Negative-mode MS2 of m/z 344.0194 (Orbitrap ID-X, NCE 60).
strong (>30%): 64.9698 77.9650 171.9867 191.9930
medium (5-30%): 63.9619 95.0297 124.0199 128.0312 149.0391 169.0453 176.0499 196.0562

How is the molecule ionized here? [M-H]-
What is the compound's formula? C14H10F3NO4S
What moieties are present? carboxylic acid, sulfonamide, benzene ring, aryl fluoride
Inferred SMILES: S(=O)(=O)(NCc1cc(C(=O)O)ccc1F)c1ccc(F)cc1F
